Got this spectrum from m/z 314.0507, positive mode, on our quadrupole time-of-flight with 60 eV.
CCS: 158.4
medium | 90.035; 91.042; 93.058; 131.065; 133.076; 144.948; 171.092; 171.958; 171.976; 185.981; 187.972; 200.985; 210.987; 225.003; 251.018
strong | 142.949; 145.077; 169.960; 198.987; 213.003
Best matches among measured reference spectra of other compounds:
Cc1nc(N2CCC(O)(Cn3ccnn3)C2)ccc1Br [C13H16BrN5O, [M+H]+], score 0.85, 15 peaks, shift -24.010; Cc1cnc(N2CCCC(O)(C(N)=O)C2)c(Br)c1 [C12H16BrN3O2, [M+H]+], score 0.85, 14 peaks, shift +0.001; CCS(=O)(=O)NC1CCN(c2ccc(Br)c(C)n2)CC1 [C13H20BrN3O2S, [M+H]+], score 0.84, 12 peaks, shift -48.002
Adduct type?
[M+H]+
Write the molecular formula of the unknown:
C12H16BrN3O2
Main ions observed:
225.003 C9H10BrN2+, 213.003 C8H10BrN2+, 210.987 C8H8BrN2+, 198.987 C7H8BrN2+, 169.960 C6H5BrN+, 145.077 C9H9N2+, 91.042 C6H5N+, 90.035 C6H4N+
What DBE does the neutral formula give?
6
Suggested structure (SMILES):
Cc1nc(N2CCCC(O)(C(N)=O)C2)ccc1Br
Name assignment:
1-(5-bromo-6-methylpyridin-2-yl)-3-hydroxypiperidine-3-carboxamide
